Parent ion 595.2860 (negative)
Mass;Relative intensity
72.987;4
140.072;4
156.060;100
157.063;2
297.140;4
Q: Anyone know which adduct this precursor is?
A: [2M-H]-
Q: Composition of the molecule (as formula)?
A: C13H22N4O2S
Q: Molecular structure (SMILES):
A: N(C(=O)Nc1nnc(CCCC)s1)C1(CO)CCCC1
Q: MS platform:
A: Bruker timsTOF Pro 2
Q: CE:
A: 60 eV
Q: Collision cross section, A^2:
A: 255.2
